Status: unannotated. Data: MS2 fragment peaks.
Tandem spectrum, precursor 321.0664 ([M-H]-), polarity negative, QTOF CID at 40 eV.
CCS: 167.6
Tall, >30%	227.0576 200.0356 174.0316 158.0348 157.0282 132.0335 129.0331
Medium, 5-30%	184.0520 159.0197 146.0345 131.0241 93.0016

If [M-H]- is correct, the neutral compound is 321.0664 + 1.0073 = 322.0737 Da.
Elemental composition C13H14N4O4S (+0.3 ppm, RDBE 9), picked from 83 formulas within 10 ppm.
Observed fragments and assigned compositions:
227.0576 C11H7N4O2-, loss of C2H6O2S
132.0335 C7H4N2O-, loss of C6H9N2O3S
131.0241 C7H3N2O-, loss of C6H10N2O3S
93.0016 C2H5O2S-, loss of C11H8N4O2
The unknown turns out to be 4-{3-[2-(ethanesulfonyl)ethyl]-1,2,4-oxadiazol-5-yl}-2,3-dihydro-1H-1,3-benzodiazol-2-one; its formula is C13H14N4O4S and its SMILES is C(C)S(=O)(=O)CCc1noc(-c2cccc3[nH]c(=O)[nH]c23)n1.
